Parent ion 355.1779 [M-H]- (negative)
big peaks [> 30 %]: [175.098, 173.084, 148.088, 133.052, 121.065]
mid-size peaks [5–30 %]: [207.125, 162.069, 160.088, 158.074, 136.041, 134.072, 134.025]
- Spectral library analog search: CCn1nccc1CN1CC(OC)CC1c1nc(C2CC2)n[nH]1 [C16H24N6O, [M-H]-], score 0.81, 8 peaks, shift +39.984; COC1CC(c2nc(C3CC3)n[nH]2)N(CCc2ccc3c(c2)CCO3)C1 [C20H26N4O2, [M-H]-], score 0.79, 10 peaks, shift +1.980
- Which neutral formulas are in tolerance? C19H24N4O3 (+0.9 ppm), C13H25N8O2P (+3.8 ppm), C19H29FO3S (+8.5 ppm); 52 CHNOPSFCl formulas within 10 ppm
- Molecular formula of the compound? C19H24N4O3
- Can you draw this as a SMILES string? C1COc2c(CN3CC(OC)CC3c3nc(C4CC4)n[nH]3)cccc2O1
- Instrument: Bruker timsTOF Pro 2
- Which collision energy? 60 eV
- CCS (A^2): 186.0
